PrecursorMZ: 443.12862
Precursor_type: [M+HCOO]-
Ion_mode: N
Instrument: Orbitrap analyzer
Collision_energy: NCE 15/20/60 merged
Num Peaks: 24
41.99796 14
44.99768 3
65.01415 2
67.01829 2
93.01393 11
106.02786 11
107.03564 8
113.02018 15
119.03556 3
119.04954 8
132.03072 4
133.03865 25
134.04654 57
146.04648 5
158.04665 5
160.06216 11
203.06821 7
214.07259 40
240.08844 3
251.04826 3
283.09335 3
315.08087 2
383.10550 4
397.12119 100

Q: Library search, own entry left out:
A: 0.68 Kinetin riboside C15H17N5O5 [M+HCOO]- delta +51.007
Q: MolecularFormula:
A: C19H16F2N6O2
Q: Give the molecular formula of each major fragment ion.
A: 397.12119 C19H15F2N6O2-, 214.07259 C10H8N5O-, 113.02018 C6H3F2-
Q: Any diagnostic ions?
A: 41.99796 = cyanate
Q: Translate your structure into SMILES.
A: O=C(NCCn1ncc2c(NCc3ccco3)ncnc21)c1ccc(F)cc1F
